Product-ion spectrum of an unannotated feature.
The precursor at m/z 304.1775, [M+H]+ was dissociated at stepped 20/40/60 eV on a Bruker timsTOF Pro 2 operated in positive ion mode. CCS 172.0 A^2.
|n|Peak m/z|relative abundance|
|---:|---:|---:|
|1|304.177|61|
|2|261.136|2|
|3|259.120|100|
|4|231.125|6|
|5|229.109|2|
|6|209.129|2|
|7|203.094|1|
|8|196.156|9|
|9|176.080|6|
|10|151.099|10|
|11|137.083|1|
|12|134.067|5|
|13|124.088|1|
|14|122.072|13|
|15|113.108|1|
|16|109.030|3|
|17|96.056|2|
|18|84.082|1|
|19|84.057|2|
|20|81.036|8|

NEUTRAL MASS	303.1695
NEUTRAL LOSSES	C2H7N (dimethylamine or ethylamine) to 259.120
FORMULA	C15H21N5O2
SMILES	N(C)(C)CC1Cn2c(C)nnc2CN1C(=O)Cc1ccoc1
